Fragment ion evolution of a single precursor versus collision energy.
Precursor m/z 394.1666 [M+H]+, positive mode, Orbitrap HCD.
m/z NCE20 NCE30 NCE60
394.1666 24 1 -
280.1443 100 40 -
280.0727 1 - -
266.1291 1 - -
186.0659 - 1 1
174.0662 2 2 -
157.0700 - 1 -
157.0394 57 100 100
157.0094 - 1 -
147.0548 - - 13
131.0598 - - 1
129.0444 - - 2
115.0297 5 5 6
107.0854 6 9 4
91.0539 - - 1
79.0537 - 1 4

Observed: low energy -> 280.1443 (C17H18N3O+) base peak; high energy -> 157.0394 (C9H5N2O+) base peak.
Question: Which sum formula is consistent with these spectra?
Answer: C21H20FN5O2
Question: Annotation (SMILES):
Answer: O=C(c1ccc2nccnc2c1)N1CC2CCCC2(COc2ncc(F)cn2)C1
